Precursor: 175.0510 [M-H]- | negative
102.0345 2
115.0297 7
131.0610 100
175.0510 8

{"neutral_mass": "176.0586", "formula": "C9H8N2O2", "fragments": "131.0610 C8H7N2-; 115.0297 C7H3N2-", "neutral_losses": "CO2 (carbon dioxide) to 131.0610", "smiles": "Cn1nc2ccccc2c1C(=O)O", "instrument": "Orbitrap ID-X", "collision_energy": "stepped or merged NCE 15/20/60"}
